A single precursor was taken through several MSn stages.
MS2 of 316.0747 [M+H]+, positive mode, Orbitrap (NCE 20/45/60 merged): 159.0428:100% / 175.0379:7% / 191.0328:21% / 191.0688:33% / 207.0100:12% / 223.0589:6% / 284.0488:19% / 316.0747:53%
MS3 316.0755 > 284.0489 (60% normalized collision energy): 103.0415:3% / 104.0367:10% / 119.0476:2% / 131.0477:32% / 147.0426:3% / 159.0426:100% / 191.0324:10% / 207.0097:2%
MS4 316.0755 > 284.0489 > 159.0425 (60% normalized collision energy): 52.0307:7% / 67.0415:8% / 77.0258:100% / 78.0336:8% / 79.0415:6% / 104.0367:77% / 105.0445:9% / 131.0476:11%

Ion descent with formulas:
C15H14N3O3S+ -(CH4O)-> C14H10N3O2S+ -(C6H5OS)-> C8H5N3O+
1. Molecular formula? C15H13N3O3S
2. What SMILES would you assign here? COC(=O)Nc1nc2ccc([S+]([O-])c3ccccc3)cc2[nH]1
